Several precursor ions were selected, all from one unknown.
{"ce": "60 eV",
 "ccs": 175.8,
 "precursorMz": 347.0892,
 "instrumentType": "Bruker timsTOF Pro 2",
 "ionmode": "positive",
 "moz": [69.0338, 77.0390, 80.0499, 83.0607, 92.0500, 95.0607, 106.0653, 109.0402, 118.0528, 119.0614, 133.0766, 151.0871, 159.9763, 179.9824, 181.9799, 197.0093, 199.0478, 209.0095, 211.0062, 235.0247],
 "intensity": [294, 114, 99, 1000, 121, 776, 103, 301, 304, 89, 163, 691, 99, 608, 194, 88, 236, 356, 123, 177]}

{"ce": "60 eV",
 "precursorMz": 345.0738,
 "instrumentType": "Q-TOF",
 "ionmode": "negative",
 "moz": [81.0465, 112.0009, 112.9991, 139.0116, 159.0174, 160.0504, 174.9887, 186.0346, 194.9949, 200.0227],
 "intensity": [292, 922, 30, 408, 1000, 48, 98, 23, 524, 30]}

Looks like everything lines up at 346.0819 from 347.0892 as [M+H]+, 346.0811 from 345.0738 as [M-H]- neutral.
Q: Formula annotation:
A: C14H14ClF3N4O
Q: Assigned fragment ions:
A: from the [M+H]+ precursor, 209.0095 C7H5ClF3N2+; 179.9824 C6H2ClF3N+; 151.0871 C8H11N2O+; 95.0607 C5H7N2+; 83.0607 C4H7N2+
Q: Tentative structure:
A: Cn1nccc1C1OCCC1Nc1ncc(C(F)(F)F)cc1Cl
